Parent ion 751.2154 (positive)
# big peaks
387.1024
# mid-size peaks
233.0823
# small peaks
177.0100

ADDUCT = [2M+Na]+
FORMULA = C17H21ClN4OS
SMILES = Cc1cnc(CNC(=O)NC2CCCN(c3ccccc3Cl)C2)s1
INSTRUMENT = Bruker timsTOF Pro 2
COLLISION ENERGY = stepped 20/40/60 eV
CCS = 261.3
